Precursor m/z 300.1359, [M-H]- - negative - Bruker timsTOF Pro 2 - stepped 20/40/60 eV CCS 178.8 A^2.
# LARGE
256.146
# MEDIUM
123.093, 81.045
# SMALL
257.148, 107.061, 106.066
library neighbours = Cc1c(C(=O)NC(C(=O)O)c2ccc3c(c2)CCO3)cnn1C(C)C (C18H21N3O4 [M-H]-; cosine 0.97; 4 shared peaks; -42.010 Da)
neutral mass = 301.1426
candidate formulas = C16H19N3O3 (+1.8 ppm), C9H16FN9O2 (+6.9 ppm), C16H22ClF2N (+7.6 ppm), C9H24FN5OS2 (+8.5 ppm), C13H23N3O3S (-9.4 ppm); 31 CHNOPSFCl formulas within 10 ppm
formula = C16H19N3O3
rdbe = 9
smiles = Cc1c(C(=O)Nc2ccccc2CC(=O)O)cnn1C(C)C
